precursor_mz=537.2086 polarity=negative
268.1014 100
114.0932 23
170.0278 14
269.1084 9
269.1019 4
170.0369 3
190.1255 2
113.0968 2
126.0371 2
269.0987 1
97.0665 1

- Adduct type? [2M-H]-
- Identify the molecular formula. C13H19NO3S
- Tentative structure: CC(C)(C)CC(=O)NC(CC(=O)O)c1cccs1
- Instrument: Bruker timsTOF Pro 2
- CE: stepped 20/40/60 eV
- CCS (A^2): 226.1
